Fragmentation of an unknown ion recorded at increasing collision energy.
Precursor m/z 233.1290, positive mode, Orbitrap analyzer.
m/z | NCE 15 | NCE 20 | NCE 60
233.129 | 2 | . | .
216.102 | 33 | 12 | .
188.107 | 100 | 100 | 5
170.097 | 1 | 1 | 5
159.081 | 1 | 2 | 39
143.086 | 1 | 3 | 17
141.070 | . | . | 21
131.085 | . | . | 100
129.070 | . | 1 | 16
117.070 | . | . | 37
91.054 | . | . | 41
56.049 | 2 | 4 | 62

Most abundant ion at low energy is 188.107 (C12H14NO+); at high energy it is 131.085 (C10H11+).
- What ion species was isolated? [M+H]+
- Assigned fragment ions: 216.102 C13H14NO2+, 188.107 C12H14NO+, 159.081 C11H11O+, 143.086 C11H11+, 141.070 C11H9+, 131.085 C10H11+, 129.070 C10H9+, 117.070 C9H9+
- State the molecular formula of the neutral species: C13H16N2O2
- Annotation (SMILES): CC1C(c2ccccc2)CC(=O)N1CC(N)=O
- Which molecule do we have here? E1R
